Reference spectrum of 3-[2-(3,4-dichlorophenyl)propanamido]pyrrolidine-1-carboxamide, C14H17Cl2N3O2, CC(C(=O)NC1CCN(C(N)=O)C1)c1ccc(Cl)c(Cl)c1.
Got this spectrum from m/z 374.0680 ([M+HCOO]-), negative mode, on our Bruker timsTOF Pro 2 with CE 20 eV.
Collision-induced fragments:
-----
154.0653;5
172.9927;29
172.9981;17
285.0563;100
286.0645;5
328.0626;91
-----
Ion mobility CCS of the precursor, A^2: 186.4
